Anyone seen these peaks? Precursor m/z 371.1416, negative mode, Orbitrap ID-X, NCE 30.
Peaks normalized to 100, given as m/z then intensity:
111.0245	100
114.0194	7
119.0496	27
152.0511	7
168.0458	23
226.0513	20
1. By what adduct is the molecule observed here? [M-H]-
2. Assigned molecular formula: C20H21FN2O4
3. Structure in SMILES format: O=C(COc1ccc(F)cc1)NCC(=O)N1CCOC(c2ccccc2)C1
